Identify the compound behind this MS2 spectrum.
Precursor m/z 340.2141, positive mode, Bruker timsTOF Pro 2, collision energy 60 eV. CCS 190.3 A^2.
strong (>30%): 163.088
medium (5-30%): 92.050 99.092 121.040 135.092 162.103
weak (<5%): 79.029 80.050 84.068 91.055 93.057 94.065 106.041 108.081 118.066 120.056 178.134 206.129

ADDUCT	[M+H]+
FRAGMENTS	163.088 C9H11N2O+, 162.103 C9H12N3+, 121.040 C6H5N2O+
FORMULA	C19H25N5O
RDBE	10
SMILES	c12n[nH]c(C(=O)N3CCN(Cc4ccccn4)CC3)c1CC(C)CC2
